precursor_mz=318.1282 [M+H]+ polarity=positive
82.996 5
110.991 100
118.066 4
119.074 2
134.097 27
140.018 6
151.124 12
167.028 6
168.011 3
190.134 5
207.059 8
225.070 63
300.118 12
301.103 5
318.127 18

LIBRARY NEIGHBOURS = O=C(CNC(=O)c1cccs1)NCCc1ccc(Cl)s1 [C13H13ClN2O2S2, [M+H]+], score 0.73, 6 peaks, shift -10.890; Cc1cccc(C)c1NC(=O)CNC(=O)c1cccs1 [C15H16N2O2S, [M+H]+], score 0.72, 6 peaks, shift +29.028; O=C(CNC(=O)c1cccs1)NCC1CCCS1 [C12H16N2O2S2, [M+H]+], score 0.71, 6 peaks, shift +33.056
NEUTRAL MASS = 317.1198
FORMULA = C16H19N3O2S
FRAGMENTS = 300.118 C16H18N3OS+; 225.070 C10H13N2O2S+; 207.059 C10H11N2OS+; 167.028 C7H7N2OS+; 151.124 C9H15N2+; 140.018 C6H6NOS+; 134.097 C9H12N+; 110.991 C5H3OS+
NEUTRAL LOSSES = H2O (water) to 300.118
SMILES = CC(CNc1ccccc1)NC(=O)CNC(=O)c1ccsc1
INSTRUMENT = Bruker timsTOF Pro 2
COLLISION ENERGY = 20/40/60 eV combined
CCS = 173.4
